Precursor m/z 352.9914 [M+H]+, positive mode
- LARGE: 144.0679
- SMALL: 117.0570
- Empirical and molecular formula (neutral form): C15H10Cl2N2O2S
- Formula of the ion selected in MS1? C15H11Cl2N2O2S+
- Unsaturation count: 11
- Please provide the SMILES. O=S(=O)(Nc1cccc2cccnc12)c1ccc(Cl)c(Cl)c1
- MS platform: Orbitrap ID-X
- Which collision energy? 60% (normalized)
